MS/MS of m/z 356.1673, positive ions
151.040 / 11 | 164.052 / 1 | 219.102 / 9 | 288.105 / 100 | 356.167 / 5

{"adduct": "[M+H]+", "neutral_mass": "355.1595", "candidate_formulas": "C13H21N7O5 (-1.1 ppm), C18H23F2NO4 (+1.4 ppm), C14H25N7S2 (-3.6 ppm), C21H22FNO3 (+4.7 ppm), C16H20F3N5O (-5.6 ppm); 51 CHNOPSFCl formulas within 10 ppm", "formula": "C18H23F2NO4", "rdbe": "7", "smiles": "COc1ccc(C(=O)N2CCOC(C(F)F)C2)c(OC2CCCC2)c1", "instrument": "Bruker timsTOF Pro 2", "collision_energy": "20 eV", "ccs": "180.9"}
